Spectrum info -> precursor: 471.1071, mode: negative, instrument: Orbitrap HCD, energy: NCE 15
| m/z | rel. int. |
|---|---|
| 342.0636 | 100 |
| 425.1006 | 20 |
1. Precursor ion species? [M+HCOO]-
2. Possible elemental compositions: C21H19ClN4O4 (-1.4 ppm), C15H28ClN4O2PS2 (+2.1 ppm), C21H25Cl2FN2S (-2.5 ppm), C10H24ClFN6O7S (-2.5 ppm); 130 CHNOPSFCl formulas within 5 ppm
3. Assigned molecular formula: C21H19ClN4O4
4. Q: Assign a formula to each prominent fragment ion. 425.1006 C21H18ClN4O4-; 342.0636 C17H13ClN3O3-
5. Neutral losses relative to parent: CH2O2 (formic acid from the adduct) to 425.1006
6. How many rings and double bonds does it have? 14
7. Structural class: Quinoline carboxamides
8. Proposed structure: COc1cc2nccc(Oc3ccc(NC(=O)NC4CC4)c(Cl)c3)c2cc1C(N)=O
9. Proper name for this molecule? Lenvatinib
